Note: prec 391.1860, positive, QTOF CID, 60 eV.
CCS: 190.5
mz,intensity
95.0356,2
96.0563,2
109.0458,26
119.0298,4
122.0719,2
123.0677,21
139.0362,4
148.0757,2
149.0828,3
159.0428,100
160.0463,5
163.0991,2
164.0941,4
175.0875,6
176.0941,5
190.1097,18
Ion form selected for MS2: [M+H]+
Formula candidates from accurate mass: C18H28F2N2O3S (-0.4 ppm), C13H29ClF2N6OS (+1.8 ppm), C19H21F3N6 (+1.9 ppm), C18H31O7P (-5.2 ppm), C20H26F4O3 (-7.9 ppm); 108 CHNOPSFCl formulas within 10 ppm
Neutral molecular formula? C19H21F3N6
Ring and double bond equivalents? 11
Annotation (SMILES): CCc1cc(N2CCN(Cc3cccc(C(F)(F)F)c3)CC2)n2ncnc2n1
